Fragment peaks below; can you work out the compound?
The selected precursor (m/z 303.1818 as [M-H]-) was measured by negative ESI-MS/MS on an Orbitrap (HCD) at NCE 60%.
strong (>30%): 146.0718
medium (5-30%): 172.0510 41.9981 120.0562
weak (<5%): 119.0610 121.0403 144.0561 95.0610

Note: [M-H]- assumed; M = 303.1818 + 1.0073 = 304.1891 Da.
Accurate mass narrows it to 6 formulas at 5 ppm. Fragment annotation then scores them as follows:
C11H25ClN8 0.0 ppm, 12%
C9H21FN10O +2.3 ppm, 15%
C16H24N4O2 -2.8 ppm, 100%
C16H24N4O2 accounts for the largest share of fragment intensity and is selected (-2.8 ppm, RDBE 7).
Identify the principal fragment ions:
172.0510 C9H6N3O-, loss of C7H17NO
146.0718 C8H8N3-, loss of C8H15NO2
119.0610 C7H7N2-, loss of C9H16N2O2
41.9981 CNO-, loss of C15H23N3O; cyanate
These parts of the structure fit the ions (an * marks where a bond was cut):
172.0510 *C(=O)Nc1ccn2cc(C)nc2c1
146.0718 *Nc1ccn2cc(C)nc2c1
119.0610 *c1ccn2cc(*)nc2c1
Record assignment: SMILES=CCCN(CC(C)(C)O)C(=O)Nc1ccn2cc(C)nc2c1; formula=C16H24N4O2
